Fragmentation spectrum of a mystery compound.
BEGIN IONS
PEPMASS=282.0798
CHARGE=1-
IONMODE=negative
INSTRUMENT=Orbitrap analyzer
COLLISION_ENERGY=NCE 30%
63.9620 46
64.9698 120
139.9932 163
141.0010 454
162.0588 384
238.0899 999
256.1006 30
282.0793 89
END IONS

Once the [M-H]- adduct is accounted for, M = 282.0798 + 1.0073 = 283.0871 Da.
The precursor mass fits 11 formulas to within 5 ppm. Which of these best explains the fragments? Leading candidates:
C8H18ClN5O2S +0.4 ppm, 53%
C13H17NO4S -2.7 ppm, 99%
C11H11F2N5O2 -3.5 ppm, 63%
Anyone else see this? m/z 141.0010 fits C6H5O2S- from C13H17NO4S but nothing from C11H11F2N5O2.
In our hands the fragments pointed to C13H17NO4S: -2.7 ppm, RDBE 6.
Explained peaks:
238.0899 C12H16NO2S-, loss of carbon dioxide (CO2)
162.0588 C6H12NO2S-, loss of C7H4O2
141.0010 C6H5O2S-, loss of C7H11NO2
139.9932 C6H4O2S-, loss of C7H12NO2
64.9698 HO2S-, loss of C13H15NO2
63.9620 O2S-, loss of C13H16NO2
With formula C13H17NO4S, the structure that explains the spectrum is CC1CCN(S(=O)(=O)c2ccc(C(=O)O)cc2)CC1.
